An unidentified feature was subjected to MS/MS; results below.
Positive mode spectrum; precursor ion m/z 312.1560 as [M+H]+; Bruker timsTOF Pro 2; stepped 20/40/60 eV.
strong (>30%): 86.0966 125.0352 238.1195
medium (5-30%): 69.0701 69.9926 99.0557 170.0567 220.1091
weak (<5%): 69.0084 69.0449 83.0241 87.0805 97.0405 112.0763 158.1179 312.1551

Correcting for [M+H]+, the parent compound comes out at 312.1560 - 1.0073 = 311.1487 Da.
Only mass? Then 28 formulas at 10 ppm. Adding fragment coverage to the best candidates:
C14H21N3O5 +1.9 ppm, 100%
C15H17N7O -2.4 ppm, 93%
C12H26NO6P -3.4 ppm, 92%
C12H18FN7O2 -6.0 ppm, 100%
C13H22N5O2P -7.7 ppm, 97%
Tie-break: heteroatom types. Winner C14H21N3O5 (+1.9 ppm, RDBE 6); runner-up C12H18FN7O2 needs more element kinds.
Interpreting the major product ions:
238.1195 C11H16N3O3+, loss of C3H6O2 (methyl acetate or propionic acid)
220.1091 C11H14N3O2+, loss of C3H8O3
170.0567 C6H8N3O3+, loss of C8H14O2
125.0352 C5H5N2O2+, loss of C9H17NO3
99.0557 C4H7N2O+, loss of C10H15NO4
86.0966 C5H12N+, loss of C9H10N2O5
69.9926 C2NO2+, loss of C12H22N2O3
Rough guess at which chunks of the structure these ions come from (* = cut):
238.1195 *C(C)(NC(=O)C(=O)Nc1cc(C)on1)C(C)C
170.0567 *NC(=O)C(=O)Nc1cc(C)on1
125.0352 *C(=O)Nc1cc(C)on1
99.0557 *Nc1cc(C)on1
Compound: CCOC(=O)C(C)(NC(=O)C(=O)Nc1cc(C)on1)C(C)C; Formula: C14H21N3O5
